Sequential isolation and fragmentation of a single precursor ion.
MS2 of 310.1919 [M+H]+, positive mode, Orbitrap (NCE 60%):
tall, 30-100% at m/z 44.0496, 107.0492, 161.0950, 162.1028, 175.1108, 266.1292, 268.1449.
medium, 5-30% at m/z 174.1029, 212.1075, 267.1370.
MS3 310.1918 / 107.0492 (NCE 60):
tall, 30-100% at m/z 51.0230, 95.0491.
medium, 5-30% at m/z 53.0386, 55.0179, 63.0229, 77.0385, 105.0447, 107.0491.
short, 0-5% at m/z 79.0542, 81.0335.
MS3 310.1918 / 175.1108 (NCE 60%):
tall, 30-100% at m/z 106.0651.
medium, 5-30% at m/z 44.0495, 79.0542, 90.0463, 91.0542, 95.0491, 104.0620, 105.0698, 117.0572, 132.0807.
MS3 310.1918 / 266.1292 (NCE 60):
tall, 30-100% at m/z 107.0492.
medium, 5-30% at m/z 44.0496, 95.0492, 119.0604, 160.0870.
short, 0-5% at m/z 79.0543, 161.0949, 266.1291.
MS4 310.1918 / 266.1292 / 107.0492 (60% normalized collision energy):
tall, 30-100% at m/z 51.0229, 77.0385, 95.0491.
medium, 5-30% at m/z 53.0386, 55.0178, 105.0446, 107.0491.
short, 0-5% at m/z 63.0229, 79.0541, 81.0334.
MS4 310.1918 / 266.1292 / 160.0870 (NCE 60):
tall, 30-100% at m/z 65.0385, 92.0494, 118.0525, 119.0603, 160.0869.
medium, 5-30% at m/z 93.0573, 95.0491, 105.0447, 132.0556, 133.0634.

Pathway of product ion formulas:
C19H24N3O+, minus C12H17N3 gives C7H7O+
C19H24N3O+, minus C3H8 gives C16H16N3O+, minus C9H9N3 gives C7H7O+
C19H24N3O+, minus C3H8 gives C16H16N3O+, minus C7H6O gives C9H10N3+
formula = C19H23N3O
smiles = CC(C)Oc1ccc(Cc2ccc(NC3=NCCN3)cc2)cc1
